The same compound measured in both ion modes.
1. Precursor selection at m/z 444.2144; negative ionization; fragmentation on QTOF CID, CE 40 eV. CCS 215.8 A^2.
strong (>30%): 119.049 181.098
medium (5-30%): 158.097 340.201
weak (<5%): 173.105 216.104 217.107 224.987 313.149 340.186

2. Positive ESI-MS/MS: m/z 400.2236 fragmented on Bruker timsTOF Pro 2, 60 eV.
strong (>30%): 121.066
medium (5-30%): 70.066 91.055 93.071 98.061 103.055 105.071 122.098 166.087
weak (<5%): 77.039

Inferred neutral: 399.2162 from 444.2144 as [M+HCOO]-, 399.2163 from 400.2236 as [M+H]+
Q: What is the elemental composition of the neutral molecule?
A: C22H29N3O4
Q: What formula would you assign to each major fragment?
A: from the [M+HCOO]- precursor, 340.201 C20H26N3O2-, 181.098 C9H13N2O2-, 158.097 C11H12N-, 119.049 C8H7O-
Q: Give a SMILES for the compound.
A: CC(NC(=O)N1CC2CC3CC2C1C3O)c1ccc(OCC(=O)NC2CC2)cc1
